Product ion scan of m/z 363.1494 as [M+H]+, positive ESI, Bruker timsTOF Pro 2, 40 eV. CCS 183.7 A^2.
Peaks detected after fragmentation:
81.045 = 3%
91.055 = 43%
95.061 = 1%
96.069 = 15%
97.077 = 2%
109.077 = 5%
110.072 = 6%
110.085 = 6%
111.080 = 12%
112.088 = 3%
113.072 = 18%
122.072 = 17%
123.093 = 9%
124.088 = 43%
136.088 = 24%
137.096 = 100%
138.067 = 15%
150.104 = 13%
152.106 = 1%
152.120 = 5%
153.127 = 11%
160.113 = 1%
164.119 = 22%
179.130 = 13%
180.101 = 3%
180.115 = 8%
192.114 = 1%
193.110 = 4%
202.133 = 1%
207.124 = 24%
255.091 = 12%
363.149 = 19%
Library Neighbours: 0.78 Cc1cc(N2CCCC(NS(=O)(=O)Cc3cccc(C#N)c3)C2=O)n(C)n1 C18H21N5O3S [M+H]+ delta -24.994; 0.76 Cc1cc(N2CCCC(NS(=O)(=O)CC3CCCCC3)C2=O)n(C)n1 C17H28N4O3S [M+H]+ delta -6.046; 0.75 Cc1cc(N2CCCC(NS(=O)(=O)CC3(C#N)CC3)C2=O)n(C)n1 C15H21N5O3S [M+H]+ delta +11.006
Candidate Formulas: C17H22N4O3S (+2.4 ppm), C16H26O7S (+6.1 ppm), C19H23ClN2O3 (+6.6 ppm); 93 CHNOPSFCl formulas within 10 ppm
Formula: C17H22N4O3S
Rdbe: 9
Smiles: Cc1cc(N2CCCC(NS(=O)(=O)Cc3ccccc3)C2=O)n(C)n1
Name: N-[1-(1,3-dimethyl-1H-pyrazol-5-yl)-2-oxopiperidin-3-yl]-1-phenylmethanesulfonamide
